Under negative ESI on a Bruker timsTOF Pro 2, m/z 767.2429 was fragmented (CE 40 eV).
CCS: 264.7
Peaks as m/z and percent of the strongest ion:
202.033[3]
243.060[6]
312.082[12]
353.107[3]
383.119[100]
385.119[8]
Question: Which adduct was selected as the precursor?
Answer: [2M-H]-
Question: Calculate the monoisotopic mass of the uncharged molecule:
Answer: 384.1256
Question: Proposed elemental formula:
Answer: C19H20N4O3S
Question: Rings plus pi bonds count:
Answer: 12
Question: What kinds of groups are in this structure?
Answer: amide; pyridine; thiophene
Question: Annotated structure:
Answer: CC(=O)N1CC(NC(=O)c2cc(-c3cc(C)sc3C)nc3onc(C)c23)C1
